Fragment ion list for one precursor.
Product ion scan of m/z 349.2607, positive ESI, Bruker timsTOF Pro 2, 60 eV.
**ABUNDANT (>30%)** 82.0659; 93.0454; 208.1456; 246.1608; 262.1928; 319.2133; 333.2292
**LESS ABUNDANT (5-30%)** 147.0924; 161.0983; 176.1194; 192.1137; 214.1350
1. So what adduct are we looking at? [M+H]+
2. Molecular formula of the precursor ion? C19H33N4O2+
3. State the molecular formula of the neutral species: C19H32N4O2
4. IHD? 6
5. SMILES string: COCc1cc(N2CCC(NC(=O)C(C)C)CC2)nc(C(C)(C)C)n1
